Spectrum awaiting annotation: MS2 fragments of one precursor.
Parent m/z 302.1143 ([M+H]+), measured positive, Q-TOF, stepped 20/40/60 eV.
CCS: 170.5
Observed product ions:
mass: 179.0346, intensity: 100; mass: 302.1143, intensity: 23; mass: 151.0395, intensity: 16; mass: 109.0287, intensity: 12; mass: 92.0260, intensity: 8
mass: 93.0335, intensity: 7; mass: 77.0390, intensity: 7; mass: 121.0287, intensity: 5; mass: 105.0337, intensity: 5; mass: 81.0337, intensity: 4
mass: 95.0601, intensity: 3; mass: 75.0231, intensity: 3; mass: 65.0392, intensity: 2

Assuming [M+H]+, subtracting the adduct gives 302.1143 - 1.0073 = 301.1070 Da for the neutral.
Entry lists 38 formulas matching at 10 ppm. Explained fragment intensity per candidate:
C12H16FN3O5 -1.2 ppm, 100%
C15H15N3O4 +2.5 ppm, 100%
C13H20NO5P -2.9 ppm, 100%
C13H12FN7O -5.7 ppm, 100%
Tie-break: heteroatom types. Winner C15H15N3O4 (+2.5 ppm, RDBE 10); runner-up C12H16FN3O5 needs more element kinds.
Main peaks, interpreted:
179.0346 C9H7O4+, loss of C6H9N3
151.0395 C8H7O3+, loss of C7H9N3O
121.0287 C7H5O2+, loss of C8H11N3O2
105.0337 C7H5O+, loss of C8H11N3O3; benzoyl
93.0335 C6H5O+, loss of C9H11N3O3
92.0260 C4H2N3+, loss of C11H14O4
77.0390 C6H5+, loss of C9H11N3O4; phenyl
Best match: O=C(O)COc1cccc(C(=O)N2CCc3[nH]ncc3C2)c1 [C15H15N3O4]
